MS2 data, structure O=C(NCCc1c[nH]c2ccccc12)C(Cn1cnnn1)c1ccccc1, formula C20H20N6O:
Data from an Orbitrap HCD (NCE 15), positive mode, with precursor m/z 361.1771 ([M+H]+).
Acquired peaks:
361.1766 | 3; 333.1705 | 4; 305.1758 | 3; 291.1487 | 2; 274.1224 | 2; 246.1271 | 7; 190.0971 | 34; 171.0913 | 3; 163.0862 | 4; 162.1022 | 2; 159.0912 | 2; 145.0755 | 7; 144.0803 | 100; 120.0803 | 9
